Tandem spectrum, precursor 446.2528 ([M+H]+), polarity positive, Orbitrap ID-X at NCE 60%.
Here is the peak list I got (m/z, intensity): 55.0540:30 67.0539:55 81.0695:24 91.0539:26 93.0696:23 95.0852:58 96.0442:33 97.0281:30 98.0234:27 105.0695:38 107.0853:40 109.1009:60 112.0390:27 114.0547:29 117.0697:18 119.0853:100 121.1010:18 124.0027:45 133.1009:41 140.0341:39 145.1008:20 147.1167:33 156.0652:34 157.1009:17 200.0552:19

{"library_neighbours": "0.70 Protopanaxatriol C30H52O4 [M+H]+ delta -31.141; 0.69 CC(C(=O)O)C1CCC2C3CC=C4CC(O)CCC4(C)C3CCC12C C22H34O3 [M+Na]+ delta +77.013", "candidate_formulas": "C25H35NO6 (-2.1 ppm), C19H40ClNO8 (+2.9 ppm), C29H35NOS (+3.6 ppm), C19H33F2N7OS (+4.5 ppm), C18H32F5N5O2 (-4.7 ppm); 44 CHNOPSFCl formulas within 5 ppm", "formula": "C25H35NO6"}
